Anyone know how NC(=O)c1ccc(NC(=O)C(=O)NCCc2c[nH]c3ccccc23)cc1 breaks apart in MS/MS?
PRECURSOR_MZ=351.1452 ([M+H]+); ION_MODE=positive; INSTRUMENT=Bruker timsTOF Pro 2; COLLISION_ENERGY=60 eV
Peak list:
> 30 %: 144.0809 [C10H10N+], 143.0733 [C10H9N+], 117.0702, 146.0239 [C8H4NO2+]
5–30 %: 115.0543 [C9H7+], 127.0542 [C10H7+], 90.0339 [C6H4N+], 120.0448 [C7H6NO+], 117.0572 [C8H7N+], 91.0544, 118.0289 [C7H4NO+], 77.0388 [C6H5+], 92.0497 [C6H6N+]
≤ 5 %: 142.0649 [C10H8N+], 94.0654 [C6H8N+]
CCS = 175.1
